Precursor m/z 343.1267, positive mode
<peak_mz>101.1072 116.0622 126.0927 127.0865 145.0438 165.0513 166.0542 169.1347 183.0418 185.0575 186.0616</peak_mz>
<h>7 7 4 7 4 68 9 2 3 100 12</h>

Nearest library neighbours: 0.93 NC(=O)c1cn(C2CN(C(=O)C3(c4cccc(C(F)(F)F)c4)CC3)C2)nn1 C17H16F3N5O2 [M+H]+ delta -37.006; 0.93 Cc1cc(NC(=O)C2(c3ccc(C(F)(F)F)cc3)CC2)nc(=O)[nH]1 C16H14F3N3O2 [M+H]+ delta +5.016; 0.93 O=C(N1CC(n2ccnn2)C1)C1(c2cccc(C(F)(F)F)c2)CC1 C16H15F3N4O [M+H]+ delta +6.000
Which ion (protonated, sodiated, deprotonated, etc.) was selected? [M+H]+
Chemical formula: C16H17F3N2O3
Precursor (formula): C16H18F3N2O3+
For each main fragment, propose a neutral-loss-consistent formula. 185.0575 C10H8F3+, 165.0513 C10H7F2+, 127.0865 C6H11N2O+, 126.0927 C7H12NO+, 116.0622 C9H8+
In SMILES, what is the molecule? NC(=O)C1CN(C(=O)C2(c3cccc(C(F)(F)F)c3)CC2)CCO1
Which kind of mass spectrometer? Bruker timsTOF Pro 2
CE: 40 eV
Collision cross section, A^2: 170.8
